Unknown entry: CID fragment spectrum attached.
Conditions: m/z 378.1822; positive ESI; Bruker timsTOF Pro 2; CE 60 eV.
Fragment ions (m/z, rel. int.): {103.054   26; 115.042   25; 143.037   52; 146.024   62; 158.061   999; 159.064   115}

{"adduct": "[M+H]+", "formula": "C22H23N3O3", "groups": "amide, methoxy, benzene ring, pyridine", "smiles": "CCN(CC)C(=O)c1ccc(NC(=O)c2ccc3cc(OC)ccc3n2)cc1"}
